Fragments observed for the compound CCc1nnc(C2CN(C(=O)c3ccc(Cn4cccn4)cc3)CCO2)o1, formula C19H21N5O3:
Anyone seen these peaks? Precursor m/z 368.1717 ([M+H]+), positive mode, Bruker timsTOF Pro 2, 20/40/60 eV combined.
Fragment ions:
#Mass, Intensity (%), ion
89.039, 6, C7H5+
91.055, 9, C7H7+
105.034, 20, C7H5O+
118.042, 9, C6H4N3+
119.050, 7, C8H7O+
125.072, 9, C6H9N2O+
130.066, 10, C9H8N+
157.077, 39, C10H9N2+
158.067, 11, 
174.092, 7, C11H12NO+
185.072, 100, C11H9N2O+
300.135, 80, C16H18N3O3+
368.173, 51, C19H22N5O3+
